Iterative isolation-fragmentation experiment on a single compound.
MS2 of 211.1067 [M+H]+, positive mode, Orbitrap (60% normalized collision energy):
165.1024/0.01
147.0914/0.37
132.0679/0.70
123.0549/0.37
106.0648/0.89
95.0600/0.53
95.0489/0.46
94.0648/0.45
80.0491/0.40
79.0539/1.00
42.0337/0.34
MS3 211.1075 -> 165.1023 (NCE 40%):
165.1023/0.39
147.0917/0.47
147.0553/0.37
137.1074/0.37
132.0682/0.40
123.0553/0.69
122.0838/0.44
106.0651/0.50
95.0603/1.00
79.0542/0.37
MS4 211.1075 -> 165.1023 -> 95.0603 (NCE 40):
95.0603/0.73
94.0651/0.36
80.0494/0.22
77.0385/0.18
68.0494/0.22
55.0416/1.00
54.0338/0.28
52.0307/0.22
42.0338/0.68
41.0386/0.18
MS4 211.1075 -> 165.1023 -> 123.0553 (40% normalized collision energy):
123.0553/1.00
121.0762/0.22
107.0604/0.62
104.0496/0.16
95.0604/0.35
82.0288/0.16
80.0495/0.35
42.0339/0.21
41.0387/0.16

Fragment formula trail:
C10H15N2O3+ -(CH2O2)-> C9H13N2O+ -(C4H6O)-> C5H7N2+
C10H15N2O3+ -(CH2O2)-> C9H13N2O+ -(C3H6)-> C6H7N2O+
- Chemical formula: C10H14N2O3
- Proposed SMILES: C1CC(c2nn(C)cc2C(=O)O)CCO1
